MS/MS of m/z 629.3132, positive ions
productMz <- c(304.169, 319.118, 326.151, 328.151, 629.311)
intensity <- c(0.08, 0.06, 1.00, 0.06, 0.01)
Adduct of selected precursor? [2M+Na]+. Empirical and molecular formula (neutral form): C13H25N3O3S. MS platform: Bruker timsTOF Pro 2. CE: 20 eV. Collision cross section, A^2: 247.4.
